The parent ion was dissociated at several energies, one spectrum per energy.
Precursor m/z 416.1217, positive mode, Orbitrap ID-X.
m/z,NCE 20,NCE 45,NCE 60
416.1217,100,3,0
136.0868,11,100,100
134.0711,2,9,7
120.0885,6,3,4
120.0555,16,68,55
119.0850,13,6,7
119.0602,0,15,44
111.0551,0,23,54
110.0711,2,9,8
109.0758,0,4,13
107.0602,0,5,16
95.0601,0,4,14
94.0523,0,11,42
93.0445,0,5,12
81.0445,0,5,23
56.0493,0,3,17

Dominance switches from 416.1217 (C21H17F3N3O3+) to 136.0868 (C7H10N3+) across the collision energy range.
adduct	[M+H]+
fragments	136.0868 C7H10N3+, 120.0555 C6H6N3+, 119.0602 C7H7N2+, 107.0602 C6H7N2+, 95.0601 C5H7N2+, 94.0523 C5H6N2+, 93.0445 C5H5N2+, 81.0445 C4H5N2+
formula	C21H16F3N3O3
class	Benzoxazepines
smiles	O=C1c2cc(-c3ccc(OC(F)(F)F)cc3)ccc2OCCN1Cc1ncccn1
name	Eleclazine
